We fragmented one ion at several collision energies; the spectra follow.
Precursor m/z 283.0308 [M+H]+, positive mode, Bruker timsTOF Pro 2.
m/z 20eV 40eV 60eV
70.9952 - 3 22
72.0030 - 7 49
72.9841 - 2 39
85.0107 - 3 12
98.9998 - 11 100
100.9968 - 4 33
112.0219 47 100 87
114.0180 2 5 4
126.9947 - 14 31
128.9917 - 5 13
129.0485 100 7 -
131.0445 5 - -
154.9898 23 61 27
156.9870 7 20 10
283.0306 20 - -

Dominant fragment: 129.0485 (C5H9N2S+) at low energy, 98.9998 (C5H4Cl+) at high energy.
1. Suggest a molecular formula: C12H11ClN2O2S
2. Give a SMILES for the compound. O=C(NCc1nc(C)cs1)c1cc(Cl)ccc1O
